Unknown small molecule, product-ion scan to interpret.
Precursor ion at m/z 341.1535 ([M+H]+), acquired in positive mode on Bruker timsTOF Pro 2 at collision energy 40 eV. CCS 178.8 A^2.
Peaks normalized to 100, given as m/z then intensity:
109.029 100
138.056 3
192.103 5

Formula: C16H24N2O4S
Smiles: Cc1ccc(C(=O)N2CCC(S(=O)(=O)N3CCCCC3)CC2)o1
Name: 1-(5-methylfuran-2-carbonyl)-4-(piperidine-1-sulfonyl)piperidine
